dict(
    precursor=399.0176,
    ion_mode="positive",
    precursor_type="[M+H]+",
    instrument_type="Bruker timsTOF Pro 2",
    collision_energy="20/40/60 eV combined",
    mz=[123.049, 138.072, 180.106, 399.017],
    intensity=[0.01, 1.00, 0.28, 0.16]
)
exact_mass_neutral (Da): 398.0100. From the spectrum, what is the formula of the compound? C16H16BrFN2O2S. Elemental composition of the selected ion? C16H17BrFN2O2S+. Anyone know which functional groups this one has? aniline nitrogen, sulfonamide, benzene ring, piperazine, aryl fluoride, aryl bromide. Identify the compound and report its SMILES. O=S(=O)(c1cccc(Br)c1)N1CCN(c2ccc(F)cc2)CC1. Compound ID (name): 1-(3-bromobenzenesulfonyl)-4-(4-fluorophenyl)piperazine.
